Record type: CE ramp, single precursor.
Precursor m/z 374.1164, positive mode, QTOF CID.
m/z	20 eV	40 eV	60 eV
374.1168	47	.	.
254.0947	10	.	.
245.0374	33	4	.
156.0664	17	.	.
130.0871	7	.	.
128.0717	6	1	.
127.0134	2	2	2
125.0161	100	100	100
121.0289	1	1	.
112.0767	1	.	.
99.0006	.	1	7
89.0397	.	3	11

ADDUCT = [M+H]+
FORMULA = C20H20ClNO4
SMILES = O=C(O)C1CCN(C(=O)c2ccccc2OCc2ccccc2Cl)CC1
